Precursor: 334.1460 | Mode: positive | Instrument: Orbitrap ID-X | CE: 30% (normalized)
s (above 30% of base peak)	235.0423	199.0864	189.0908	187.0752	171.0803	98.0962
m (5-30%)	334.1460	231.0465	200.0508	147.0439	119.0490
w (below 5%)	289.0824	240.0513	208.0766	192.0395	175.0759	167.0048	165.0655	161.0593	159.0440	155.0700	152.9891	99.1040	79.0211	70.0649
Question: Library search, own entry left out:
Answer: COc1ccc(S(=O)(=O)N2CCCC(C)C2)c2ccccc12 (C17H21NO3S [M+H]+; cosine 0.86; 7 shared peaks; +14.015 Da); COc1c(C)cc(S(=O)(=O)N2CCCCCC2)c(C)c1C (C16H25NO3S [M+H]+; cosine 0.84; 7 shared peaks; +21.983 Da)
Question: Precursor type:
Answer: [M+H]+
Question: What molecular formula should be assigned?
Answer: C18H23NO3S
Question: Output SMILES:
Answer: C1CCCN(S(=O)(=O)c2ccc3cc(OCC)ccc3c2)CC1
